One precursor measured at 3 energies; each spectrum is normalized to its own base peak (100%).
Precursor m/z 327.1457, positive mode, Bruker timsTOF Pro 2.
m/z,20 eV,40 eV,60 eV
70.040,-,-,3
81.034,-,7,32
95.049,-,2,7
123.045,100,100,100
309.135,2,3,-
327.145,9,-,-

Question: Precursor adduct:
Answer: [M+H]+
Question: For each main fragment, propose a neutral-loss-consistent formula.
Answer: 123.045 C7H7O2+, 81.034 C5H5O+
Question: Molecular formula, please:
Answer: C17H18N4O3
Question: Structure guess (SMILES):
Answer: Cc1cc(C(=O)Nc2cccc(OCCn3cncn3)c2)c(C)o1
Question: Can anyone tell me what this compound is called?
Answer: 2,5-dimethyl-N-{3-[2-(1H-1,2,4-triazol-1-yl)ethoxy]phenyl}furan-3-carboxamide
